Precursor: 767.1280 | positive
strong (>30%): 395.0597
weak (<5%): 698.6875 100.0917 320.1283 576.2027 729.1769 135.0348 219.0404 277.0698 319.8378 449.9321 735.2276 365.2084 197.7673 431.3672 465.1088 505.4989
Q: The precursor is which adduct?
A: [2M+Na]+
Q: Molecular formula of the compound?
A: C17H13FN4O3S
Q: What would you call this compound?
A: 1-(2-{[5-(4-fluorophenyl)thieno[2,3-d]pyrimidin-4-yl]oxy}acetyl)imidazolidin-2-one
Q: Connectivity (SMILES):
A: O=C(COc1ncnc2scc(-c3ccc(F)cc3)c12)N1CCNC1=O
Q: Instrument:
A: Bruker timsTOF Pro 2
Q: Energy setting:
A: 60 eV
Q: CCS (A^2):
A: 243.0
